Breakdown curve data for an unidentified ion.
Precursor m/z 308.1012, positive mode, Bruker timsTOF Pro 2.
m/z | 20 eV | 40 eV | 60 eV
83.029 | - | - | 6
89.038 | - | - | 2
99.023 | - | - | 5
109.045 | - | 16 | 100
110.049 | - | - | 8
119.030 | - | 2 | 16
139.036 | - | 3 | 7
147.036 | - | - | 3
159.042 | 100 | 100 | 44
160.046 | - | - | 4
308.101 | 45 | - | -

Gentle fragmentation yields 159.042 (C8H6F3+) as the main ion, while stronger fragmentation makes 109.045 (C7H6F+) the main ion.
adduct: [M+H]+
fragments: 159.042 C8H6F3+; 119.030 C8H4F+; 109.045 C7H6F+
formula: C15H12F3N3O
smiles: n1(Cc2ccc(C(F)(F)F)cc2)nc(C)c(C)c(C#N)c1=O
name: 5,6-dimethyl-3-oxo-2-{[4-(trifluoromethyl)phenyl]methyl}-2,3-dihydropyridazine-4-carbonitrile
